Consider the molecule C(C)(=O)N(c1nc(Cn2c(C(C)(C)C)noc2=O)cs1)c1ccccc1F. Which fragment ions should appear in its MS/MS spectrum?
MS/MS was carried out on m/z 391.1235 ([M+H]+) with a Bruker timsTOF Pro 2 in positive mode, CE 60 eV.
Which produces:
Large (>30%): m/z 207.0390
Medium (5-30%): m/z 187.0331	180.0287	174.0597	168.0157	167.0081	163.0671	137.0520	122.0409
Small (<5%): m/z 206.0315	192.0160	173.0516	149.0592	148.0565	146.0406	143.0610	136.0564
Ion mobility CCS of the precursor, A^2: 184.4
